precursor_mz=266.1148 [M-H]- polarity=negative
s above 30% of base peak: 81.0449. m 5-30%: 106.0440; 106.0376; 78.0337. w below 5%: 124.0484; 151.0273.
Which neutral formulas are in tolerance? C12H17N3O4 (+0.6 ppm), C13H13N7 (-4.4 ppm), C11H22ClNO4 (-6.2 ppm); 16 CHNOPSFCl formulas within 10 ppm. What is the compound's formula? C12H17N3O4. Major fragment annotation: 81.0449 C4H5N2-, 78.0337 C5H4N-. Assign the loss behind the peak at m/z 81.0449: C8H11NO4. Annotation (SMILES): Cc1cc(C(=O)NCC2(C(=O)O)CCOCC2)n[nH]1. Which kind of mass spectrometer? Bruker timsTOF Pro 2. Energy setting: 60 eV. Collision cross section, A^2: 162.6.
